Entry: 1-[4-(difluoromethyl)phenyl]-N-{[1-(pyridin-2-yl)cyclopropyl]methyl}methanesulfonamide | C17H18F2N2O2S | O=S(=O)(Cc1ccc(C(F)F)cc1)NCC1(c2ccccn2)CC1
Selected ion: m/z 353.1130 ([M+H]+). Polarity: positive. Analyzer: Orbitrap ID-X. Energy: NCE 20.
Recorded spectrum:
dominant: 132.0803 [C9H10N+]; 353.1126 [C17H19F2N2O2S+] | intermediate: 141.0506 [C8H7F2+]; 289.1506 | minor: 195.0581 [C9H11N2OS+]; 211.0531 [C9H11N2O2S+]
